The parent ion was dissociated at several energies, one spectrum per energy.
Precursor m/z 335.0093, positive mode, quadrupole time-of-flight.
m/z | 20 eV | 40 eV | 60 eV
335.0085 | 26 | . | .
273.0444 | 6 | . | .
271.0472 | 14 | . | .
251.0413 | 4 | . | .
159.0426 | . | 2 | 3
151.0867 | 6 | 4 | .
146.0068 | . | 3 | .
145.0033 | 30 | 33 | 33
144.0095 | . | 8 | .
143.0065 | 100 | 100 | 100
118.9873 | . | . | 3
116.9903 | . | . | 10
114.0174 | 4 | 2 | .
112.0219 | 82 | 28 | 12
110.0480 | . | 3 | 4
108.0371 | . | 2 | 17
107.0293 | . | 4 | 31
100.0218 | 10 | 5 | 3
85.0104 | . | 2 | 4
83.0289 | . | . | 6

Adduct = [M+H]+
Formula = C12H12ClFN2O2S2
Smiles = Cc1cnc(CNS(=O)(=O)Cc2ccc(F)c(Cl)c2)s1
